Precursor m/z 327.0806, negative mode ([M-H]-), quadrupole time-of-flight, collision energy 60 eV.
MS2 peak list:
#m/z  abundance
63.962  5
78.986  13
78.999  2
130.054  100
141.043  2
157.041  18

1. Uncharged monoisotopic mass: 328.0882
2. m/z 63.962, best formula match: O2S-
3. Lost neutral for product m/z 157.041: C8H10O2S
4. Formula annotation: C17H16N2O3S
5. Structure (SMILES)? CS(=O)(=O)Cc1ccc(C(=O)Nc2ccc3[nH]ccc3c2)cc1
